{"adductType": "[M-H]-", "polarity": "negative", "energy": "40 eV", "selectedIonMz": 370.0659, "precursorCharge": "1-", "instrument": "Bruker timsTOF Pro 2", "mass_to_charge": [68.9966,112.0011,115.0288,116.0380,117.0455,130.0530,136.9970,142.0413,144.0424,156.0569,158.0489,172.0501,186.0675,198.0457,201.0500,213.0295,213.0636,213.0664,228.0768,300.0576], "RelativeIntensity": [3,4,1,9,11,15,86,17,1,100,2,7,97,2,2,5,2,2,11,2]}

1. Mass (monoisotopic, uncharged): 371.0729
2. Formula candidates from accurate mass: C15H12F3N3O5 (+0.7 ppm), C13H23ClNO5PS (+2.3 ppm), C14H16ClFN5O2P (+4.7 ppm), C23H11F2NO2 (-7.0 ppm), C10H19Cl2N7O2S (+9.1 ppm); 144 CHNOPSFCl formulas within 10 ppm
3. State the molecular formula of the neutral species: C15H12F3N3O5
4. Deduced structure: O=C(O)C1CN(C(=O)c2ccc(-c3noc(C(F)(F)F)n3)cc2)CCO1
